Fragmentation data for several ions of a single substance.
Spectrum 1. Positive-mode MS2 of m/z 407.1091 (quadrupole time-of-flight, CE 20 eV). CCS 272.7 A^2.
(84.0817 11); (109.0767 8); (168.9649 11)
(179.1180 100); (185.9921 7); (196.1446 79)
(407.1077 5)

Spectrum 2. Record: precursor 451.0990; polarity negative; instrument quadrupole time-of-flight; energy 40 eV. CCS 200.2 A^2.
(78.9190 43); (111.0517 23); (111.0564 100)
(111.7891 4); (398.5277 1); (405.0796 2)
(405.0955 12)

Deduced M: 406.1018 from 407.1091 as [M+H]+, 406.1008 from 451.0990 as [M+HCOO]-.
1. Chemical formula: C18H23BrN4O2
2. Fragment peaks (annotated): from the [M+HCOO]- precursor, 405.0955 C18H22BrN4O2-, 111.0564 C5H7N2O-, 78.9190 Br-
3. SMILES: C1CCCC1(NC(=O)NCc1ccc(Br)cc1)c1noc(C(C)C)n1
